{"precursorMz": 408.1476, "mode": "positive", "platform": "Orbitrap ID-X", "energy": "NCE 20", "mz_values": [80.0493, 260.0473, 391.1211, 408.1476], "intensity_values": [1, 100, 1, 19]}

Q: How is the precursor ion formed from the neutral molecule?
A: [M+H]+
Q: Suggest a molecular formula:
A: C23H22ClN3O2
Q: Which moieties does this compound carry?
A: amide, tertiary amine, benzene ring, pyridine, pyrrolidine, aryl chloride
Q: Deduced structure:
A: NC(=O)c1ccc(Oc2ccc(CN3CCCC3c3cccnc3)cc2)c(Cl)c1
